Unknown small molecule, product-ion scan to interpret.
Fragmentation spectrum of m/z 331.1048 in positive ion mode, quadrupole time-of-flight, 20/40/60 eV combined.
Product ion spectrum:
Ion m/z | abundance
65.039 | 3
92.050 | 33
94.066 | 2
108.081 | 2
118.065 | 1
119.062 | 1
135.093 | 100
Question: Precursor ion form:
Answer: [M+H]+
Question: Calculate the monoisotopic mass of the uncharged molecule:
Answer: 330.0973
Question: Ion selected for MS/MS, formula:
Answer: C16H19N4S2+
Question: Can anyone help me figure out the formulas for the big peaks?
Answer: 135.093 C8H11N2+, 92.050 C6H6N+
Question: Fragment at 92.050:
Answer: C6H6N+
Question: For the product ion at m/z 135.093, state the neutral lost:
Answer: C8H8N2S2
Question: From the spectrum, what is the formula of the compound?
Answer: C16H18N4S2
Question: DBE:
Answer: 10
Question: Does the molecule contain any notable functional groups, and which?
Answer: secondary amine, pyridine, thiophene, thiazole
Question: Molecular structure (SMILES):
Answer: CN(C)c1ncccc1CNCc1csc(-c2cccs2)n1
